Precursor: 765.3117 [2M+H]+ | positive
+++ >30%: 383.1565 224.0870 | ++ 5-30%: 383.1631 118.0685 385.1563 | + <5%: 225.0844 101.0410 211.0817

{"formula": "C22H23FN2OS", "fragments": "224.0870 C15H11FN+; 118.0685 C5H12NS+", "smiles": "O=C(CCc1c(-c2ccccc2)[nH]c2ccc(F)cc12)NC1CCSCC1", "instrument": "Bruker timsTOF Pro 2", "collision_energy": "40 eV", "ccs": "272.4"}
